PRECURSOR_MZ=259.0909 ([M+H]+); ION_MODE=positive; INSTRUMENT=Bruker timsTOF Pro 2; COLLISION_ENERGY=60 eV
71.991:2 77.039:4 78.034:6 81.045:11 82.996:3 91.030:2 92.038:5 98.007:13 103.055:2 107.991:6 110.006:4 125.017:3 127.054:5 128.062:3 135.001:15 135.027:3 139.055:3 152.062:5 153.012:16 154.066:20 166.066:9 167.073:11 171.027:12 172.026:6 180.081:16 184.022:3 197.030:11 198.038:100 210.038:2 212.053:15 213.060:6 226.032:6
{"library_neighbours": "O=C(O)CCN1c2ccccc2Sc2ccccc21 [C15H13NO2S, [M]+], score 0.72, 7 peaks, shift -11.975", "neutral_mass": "258.0827", "candidate_formulas": "C14H14N2OS (+3.6 ppm), C10H14N2O6 (-6.1 ppm), C6H10F4N6O (-6.2 ppm), C7H11FN8S (+9.6 ppm); 27 CHNOPSFCl formulas within 10 ppm", "formula": "C14H14N2OS", "diagnostic_ions": "77.039 = phenyl", "name": "2-[(3,4-dimethylphenyl)sulfanyl]pyridine-3-carboxamide", "smiles": "Cc1ccc(Sc2ncccc2C(N)=O)cc1C"}
